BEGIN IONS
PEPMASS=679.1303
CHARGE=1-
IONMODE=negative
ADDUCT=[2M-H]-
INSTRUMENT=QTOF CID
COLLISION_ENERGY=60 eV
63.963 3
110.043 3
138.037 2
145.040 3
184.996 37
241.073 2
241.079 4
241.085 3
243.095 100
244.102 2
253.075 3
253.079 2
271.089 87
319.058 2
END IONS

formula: C15H14F2N2O3S
fragments: 63.963 O2S-
smiles: c1(CNS(=O)(=O)Cc2c(F)cccc2F)cccc(C(N)=O)c1
